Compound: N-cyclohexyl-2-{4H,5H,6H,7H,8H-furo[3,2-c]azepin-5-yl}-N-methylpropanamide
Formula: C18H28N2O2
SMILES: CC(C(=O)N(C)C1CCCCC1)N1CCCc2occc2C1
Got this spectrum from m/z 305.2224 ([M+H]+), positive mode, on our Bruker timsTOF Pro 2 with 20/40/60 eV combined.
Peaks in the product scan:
+++ (over 30%)	164.1075 [C10H14NO+], 305.2232 [C18H29N2O2+]
++ (5 to 30%)	95.0499 [C6H7O+], 121.0655 [C8H9O+], 123.0811 [C8H11O+], 140.1438 [C9H18N+], 91.0553 [C7H7+], 77.0394 [C6H5+]
+ (up to 5%)	112.1128 [C7H14N+], 93.0708 [C7H9+], 136.1127 [C9H14N+], 168.1388 [C10H18NO+]
